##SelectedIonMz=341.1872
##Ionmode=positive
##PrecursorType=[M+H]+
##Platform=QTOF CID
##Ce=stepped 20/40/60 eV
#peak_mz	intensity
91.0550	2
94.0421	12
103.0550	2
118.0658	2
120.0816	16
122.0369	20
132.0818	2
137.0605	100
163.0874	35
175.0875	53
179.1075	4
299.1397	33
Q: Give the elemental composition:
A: C20H24N2O3
Q: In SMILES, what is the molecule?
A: COc1cc(CNc2ccc3c(c2)C(=O)NCC3)ccc1OC(C)C
